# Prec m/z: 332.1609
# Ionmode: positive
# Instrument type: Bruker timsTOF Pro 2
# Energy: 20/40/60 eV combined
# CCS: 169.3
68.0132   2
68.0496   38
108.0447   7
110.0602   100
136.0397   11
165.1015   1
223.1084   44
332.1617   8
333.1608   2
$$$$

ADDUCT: [M+H]+
FORMULA: C17H21N3O4
SMILES: Cc1noc(C)c1COC1CCN(C(=O)c2conc2C2CC2)C1
